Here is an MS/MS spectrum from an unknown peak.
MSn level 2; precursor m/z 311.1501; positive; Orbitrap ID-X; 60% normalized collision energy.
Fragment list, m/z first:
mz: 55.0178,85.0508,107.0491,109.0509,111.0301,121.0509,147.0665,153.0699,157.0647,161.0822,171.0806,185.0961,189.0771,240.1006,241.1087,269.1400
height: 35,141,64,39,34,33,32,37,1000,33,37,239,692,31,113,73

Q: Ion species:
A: [M+H]+
Q: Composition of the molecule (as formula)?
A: C17H18N4O2
Q: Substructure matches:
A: ketone, benzene ring
Q: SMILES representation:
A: CCOc1ccc(C2C3=C(CCCC3=O)Nc3ncnn32)cc1
